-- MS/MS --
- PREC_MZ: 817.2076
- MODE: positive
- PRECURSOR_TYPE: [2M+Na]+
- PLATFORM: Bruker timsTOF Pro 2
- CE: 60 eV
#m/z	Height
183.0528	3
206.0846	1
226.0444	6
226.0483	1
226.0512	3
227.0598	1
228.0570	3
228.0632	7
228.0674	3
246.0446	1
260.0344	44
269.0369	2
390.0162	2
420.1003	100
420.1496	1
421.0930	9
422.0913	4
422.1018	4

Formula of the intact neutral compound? C20H19N3O4S
What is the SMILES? CC(Sc1nc2ccccc2c(=O)n1C)C(=O)Nc1ccc2c(c1)OCCO2
